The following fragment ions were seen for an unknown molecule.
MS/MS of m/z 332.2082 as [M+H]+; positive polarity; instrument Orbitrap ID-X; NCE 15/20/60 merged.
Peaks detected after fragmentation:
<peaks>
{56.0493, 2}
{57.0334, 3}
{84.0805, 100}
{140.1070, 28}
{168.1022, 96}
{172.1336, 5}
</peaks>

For [M+H]+ the neutral molecule weighs 332.2082 - 1.0073 = 331.2009.
10 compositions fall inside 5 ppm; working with C17H25N5O2 (+0.3 ppm; RDBE 8).
Here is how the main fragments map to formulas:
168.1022 C9H14NO2+, loss of C8H12N4
140.1070 C8H14NO+, loss of C9H12N4O
84.0805 C5H10N+, loss of C12H16N4O2; tetrahydropyridinium (piperidine type)
57.0334 C3H5O+, loss of C14H21N5O
Output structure C1CCN(C(=O)CC)C(C(=O)N2CCN(c3ncccn3)CC2)C1, formula C17H25N5O2.
